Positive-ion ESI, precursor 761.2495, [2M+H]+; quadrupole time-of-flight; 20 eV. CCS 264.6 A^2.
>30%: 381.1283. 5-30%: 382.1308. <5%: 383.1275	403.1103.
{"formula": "C18H21FN2O4S", "precursor_ion": "C36H43F2N4O8S2+"}
